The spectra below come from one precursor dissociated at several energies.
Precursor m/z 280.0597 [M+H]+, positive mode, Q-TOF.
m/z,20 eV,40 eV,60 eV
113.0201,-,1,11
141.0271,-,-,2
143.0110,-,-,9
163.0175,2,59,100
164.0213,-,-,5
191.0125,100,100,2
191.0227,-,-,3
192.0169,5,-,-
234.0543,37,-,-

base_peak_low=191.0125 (C8H3F4O+); base_peak_high=163.0175 (C7H3F4+)
- Exercise: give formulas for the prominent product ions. 234.0543 C10H8F4NO+; 191.0125 C8H3F4O+; 163.0175 C7H3F4+
- Based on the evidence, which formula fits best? C11H9F4NO3
- Putative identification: (2S)-2-{[3-fluoro-5-(trifluoromethyl)phenyl]formamido}propanoic acid
- Structural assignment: CC(NC(=O)c1cc(F)cc(C(F)(F)F)c1)C(=O)O
